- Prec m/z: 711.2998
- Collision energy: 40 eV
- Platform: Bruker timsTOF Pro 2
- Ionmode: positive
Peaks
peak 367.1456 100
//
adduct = [2M+Na]+
formula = C19H24N2O2S
